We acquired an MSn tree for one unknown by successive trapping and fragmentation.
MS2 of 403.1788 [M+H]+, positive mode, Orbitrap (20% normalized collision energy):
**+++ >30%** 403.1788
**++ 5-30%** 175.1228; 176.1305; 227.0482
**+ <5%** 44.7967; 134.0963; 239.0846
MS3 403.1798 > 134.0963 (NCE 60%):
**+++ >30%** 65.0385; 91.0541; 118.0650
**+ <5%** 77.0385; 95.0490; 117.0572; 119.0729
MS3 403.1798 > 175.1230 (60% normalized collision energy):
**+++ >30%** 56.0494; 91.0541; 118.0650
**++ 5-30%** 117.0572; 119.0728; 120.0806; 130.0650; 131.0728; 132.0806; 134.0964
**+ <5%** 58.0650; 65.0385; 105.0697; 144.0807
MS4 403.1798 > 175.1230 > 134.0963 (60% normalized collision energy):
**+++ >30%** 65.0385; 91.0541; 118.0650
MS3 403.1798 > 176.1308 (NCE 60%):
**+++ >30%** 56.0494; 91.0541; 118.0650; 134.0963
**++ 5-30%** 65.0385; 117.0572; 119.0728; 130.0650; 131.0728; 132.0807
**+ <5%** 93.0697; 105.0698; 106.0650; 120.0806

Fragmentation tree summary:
C20H27N4O3S+ -(C11H15N3O3S)-> C9H12N+
C20H27N4O3S+ -(C9H12N2O3S)-> C11H15N2+ -(C2H3N)-> C9H12N+
C20H27N4O3S+ -(C9H11N2O3S)-> C11H16N2+
Question: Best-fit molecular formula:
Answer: C20H26N4O3S
Question: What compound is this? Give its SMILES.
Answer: O=S(=O)(c1cc2n(c1)CCCN(C)C2=O)N1CCN(c2ccccc2C)CC1
Question: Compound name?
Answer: 2-METHYL-8-{[4-(2-METHYLPHENYL)PIPERAZIN-1-YL]SULFONYL}-1H,2H,3H,4H,5H-PYRROLO[1,2-A][1,4]DIAZEPIN-1-ONE
